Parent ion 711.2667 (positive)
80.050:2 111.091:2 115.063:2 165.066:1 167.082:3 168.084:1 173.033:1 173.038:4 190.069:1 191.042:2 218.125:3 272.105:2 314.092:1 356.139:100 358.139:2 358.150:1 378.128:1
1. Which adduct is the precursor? [2M+H]+
2. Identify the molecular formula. C14H21N5O4S
3. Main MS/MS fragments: 356.139 C14H22N5O4S+
4. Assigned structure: Cc1noc(C2CCC(CNS(=O)(=O)c3cn(C(C)C)cn3)O2)n1
5. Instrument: Bruker timsTOF Pro 2
6. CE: 20/40/60 eV combined
7. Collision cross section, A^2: 246.0
